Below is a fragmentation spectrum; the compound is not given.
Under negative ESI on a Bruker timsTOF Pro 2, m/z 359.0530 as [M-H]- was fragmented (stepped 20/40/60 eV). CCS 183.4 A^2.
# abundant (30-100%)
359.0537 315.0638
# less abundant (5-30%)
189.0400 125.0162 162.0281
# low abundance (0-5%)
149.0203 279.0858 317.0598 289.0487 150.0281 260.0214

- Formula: C14H12ClF3N4O2
- What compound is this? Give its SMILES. O=C(O)c1ccc(Cl)c(CN2CCn3c(nnc3C(F)(F)F)C2)c1
